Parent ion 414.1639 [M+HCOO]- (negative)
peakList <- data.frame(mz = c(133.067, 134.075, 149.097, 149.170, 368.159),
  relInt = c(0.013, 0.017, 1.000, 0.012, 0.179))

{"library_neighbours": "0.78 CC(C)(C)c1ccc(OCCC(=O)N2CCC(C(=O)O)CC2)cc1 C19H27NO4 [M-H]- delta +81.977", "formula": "C18H22F3N3O2", "precursor_ion": "C19H23F3N3O4-", "fragments": "368.159 C18H21F3N3O2-; 149.097 C10H13O-", "neutral_losses": "CH2O2 (formic acid from the adduct) to 368.159", "smiles": "CC(C)(C)c1ccc(OCCNC(=O)Cn2ccc(C(F)(F)F)n2)cc1", "name": "N-[2-(4-tert-butylphenoxy)ethyl]-2-[3-(trifluoromethyl)-1H-pyrazol-1-yl]acetamide", "instrument": "Bruker timsTOF Pro 2", "collision_energy": "20/40/60 eV combined", "ccs": "205.9"}
